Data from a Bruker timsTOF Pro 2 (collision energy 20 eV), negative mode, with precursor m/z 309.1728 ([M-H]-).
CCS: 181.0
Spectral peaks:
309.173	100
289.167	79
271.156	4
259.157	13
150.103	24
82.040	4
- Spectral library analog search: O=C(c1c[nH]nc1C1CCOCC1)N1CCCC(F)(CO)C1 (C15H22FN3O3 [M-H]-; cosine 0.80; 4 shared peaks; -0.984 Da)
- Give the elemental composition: C15H23FN4O2
- What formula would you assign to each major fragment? 289.167 C15H21N4O2-; 271.156 C15H19N4O-; 150.103 C8H12N3-; 82.040 C3H4N3-
- Which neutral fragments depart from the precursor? FH (hydrogen fluoride) to 289.167
- In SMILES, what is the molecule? N(C(=O)CN1CC(F)CC1CO)c1ccnn1C1CCCC1
